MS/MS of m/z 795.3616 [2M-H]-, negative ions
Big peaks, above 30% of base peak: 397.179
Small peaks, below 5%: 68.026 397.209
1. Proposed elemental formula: C23H22N6O
2. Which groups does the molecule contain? amide; benzene ring; imidazole
3. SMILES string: O=C(Nc1ccccc1Cn1cncn1)C1CCn2c(cnc2-c2ccccc2)C1
4. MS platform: Bruker timsTOF Pro 2
5. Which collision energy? stepped 20/40/60 eV
